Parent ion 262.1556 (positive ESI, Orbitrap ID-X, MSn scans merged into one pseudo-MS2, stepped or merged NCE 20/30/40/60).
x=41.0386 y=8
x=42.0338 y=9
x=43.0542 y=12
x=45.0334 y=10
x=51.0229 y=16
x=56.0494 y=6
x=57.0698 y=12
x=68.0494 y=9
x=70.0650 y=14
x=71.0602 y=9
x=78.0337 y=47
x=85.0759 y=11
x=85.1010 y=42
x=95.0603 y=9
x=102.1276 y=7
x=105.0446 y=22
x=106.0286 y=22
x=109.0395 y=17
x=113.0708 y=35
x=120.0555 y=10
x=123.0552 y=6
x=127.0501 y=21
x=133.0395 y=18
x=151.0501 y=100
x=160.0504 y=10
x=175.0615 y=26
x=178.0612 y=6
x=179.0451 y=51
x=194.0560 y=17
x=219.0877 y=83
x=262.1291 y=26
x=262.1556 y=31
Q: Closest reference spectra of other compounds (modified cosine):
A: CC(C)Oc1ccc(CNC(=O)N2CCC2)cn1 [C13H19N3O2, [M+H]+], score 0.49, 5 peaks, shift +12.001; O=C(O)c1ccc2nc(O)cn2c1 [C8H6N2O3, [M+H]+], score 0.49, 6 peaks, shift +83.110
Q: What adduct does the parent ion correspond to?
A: [M+H]+
Q: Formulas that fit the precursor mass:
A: C7H19N9S (-0.3 ppm), C11H20FN3O3 (-2.1 ppm), C14H19N3O2 (+2.3 ppm), C12H24NO3P (-4.0 ppm), C13H24ClNO2 (-4.7 ppm)
Q: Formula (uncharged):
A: C14H19N3O2
Q: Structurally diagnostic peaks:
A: 57.0698 = butyl cation
Q: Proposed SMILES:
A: C(=O)(NCCCC(C)C)c1[nH]c(=O)c(C#N)cc1C
